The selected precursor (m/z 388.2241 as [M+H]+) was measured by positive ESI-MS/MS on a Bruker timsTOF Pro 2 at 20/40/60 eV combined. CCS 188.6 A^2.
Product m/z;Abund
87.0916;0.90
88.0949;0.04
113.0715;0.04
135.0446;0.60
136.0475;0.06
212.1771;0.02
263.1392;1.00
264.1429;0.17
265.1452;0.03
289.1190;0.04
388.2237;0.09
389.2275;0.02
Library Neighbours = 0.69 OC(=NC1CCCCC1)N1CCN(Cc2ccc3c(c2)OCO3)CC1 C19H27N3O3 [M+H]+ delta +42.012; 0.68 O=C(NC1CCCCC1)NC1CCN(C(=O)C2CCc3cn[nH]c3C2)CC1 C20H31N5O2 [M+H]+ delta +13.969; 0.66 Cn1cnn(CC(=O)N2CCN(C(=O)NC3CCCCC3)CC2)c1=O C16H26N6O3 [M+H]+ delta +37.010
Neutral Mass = 387.2158
Formula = C21H29N3O4
Precursor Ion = C21H30N3O4+
Smiles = O=C(CCc1ccc2c(c1)OCO2)N1CCN(C(=O)NC2CCCCC2)CC1
